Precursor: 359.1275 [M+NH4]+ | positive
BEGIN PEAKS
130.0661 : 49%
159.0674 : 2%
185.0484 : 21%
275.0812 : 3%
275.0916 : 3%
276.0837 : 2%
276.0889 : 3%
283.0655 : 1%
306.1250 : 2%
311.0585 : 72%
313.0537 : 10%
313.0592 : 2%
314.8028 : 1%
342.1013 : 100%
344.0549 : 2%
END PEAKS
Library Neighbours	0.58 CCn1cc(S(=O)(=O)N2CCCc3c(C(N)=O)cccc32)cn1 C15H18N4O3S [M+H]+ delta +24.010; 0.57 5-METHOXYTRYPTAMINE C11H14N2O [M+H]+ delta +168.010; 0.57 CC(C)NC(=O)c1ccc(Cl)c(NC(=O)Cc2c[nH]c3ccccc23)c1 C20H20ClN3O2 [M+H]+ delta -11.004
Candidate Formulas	C13H13F2N5O4 (+0.3 ppm), C18H16ClN3O2 (+1.7 ppm), C12H17F2NO8 (+4.3 ppm), C16H12F5N3 (-4.3 ppm); 77 CHNOPSFCl formulas within 10 ppm
Formula	C18H16ClN3O2
Precursor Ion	C18H20ClN4O2+
Diagnostic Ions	130.0661 = indolylmethyl (quinolinium)
Groups	amide, benzene ring, indole, aryl chloride
Name	4-chloro-3-[2-(1H-indol-3-yl)acetamido]-N-methylbenzamide
Smiles	CNC(=O)c1ccc(Cl)c(NC(=O)Cc2c[nH]c3ccccc23)c1
Instrument	Bruker timsTOF Pro 2
Collision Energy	20 eV
Ccs	264.0
